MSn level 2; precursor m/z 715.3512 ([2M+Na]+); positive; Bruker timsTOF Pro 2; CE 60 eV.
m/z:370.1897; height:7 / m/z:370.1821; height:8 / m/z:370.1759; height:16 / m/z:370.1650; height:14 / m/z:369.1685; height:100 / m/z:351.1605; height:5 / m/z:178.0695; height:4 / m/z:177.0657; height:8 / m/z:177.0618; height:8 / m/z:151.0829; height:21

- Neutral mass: 346.1805
- Composition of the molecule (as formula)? C18H23FN4O2
- Canonical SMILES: Cn1cc(CCNC(=O)NC2CCCCNC2=O)c2ccc(F)cc21
